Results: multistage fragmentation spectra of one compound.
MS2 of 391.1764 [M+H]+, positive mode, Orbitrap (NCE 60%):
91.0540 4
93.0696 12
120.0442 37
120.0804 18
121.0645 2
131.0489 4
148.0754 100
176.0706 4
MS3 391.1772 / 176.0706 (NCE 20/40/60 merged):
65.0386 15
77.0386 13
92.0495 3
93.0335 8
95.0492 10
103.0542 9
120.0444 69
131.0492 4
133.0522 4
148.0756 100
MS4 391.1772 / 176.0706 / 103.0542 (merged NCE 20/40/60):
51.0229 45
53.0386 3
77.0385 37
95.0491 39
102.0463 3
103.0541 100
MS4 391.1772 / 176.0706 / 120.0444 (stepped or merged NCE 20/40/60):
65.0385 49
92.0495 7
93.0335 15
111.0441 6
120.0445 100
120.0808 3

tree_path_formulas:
C22H23N4O3+, minus C12H13N3O gives C10H10NO2+, minus C2H3NO2 gives C8H7+
C22H23N4O3+, minus C12H13N3O gives C10H10NO2+, minus C3H4O gives C7H6NO+
Write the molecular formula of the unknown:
C22H22N4O3
Which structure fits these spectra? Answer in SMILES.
C(NC(=O)CN1C(=O)C(C)Oc2ccccc21)c1ccccc1Cn1ccnc1
